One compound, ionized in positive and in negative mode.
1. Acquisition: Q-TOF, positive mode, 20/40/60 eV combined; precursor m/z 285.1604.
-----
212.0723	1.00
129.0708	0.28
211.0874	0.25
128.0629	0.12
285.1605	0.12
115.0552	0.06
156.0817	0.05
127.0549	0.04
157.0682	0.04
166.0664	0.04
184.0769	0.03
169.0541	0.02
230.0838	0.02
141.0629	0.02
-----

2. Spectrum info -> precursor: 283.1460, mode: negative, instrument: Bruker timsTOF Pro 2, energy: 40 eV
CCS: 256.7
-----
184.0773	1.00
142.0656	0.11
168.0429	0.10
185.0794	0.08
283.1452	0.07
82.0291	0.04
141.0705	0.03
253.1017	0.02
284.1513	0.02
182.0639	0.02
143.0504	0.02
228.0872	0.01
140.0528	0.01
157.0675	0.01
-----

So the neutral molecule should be 284.1531 from 285.1604 as [M+H]+, 284.1533 from 283.1460 as [M-H]-.
formula: C17H20N2O2
fragments: from the [M-H]- precursor, 184.0773 C12H10NO-; 142.0656 C10H8N-; 82.0291 C4H4NO-
smiles: CCC(C)NC(=O)c1cc(-c2ccccc2)c(C)[nH]c1=O
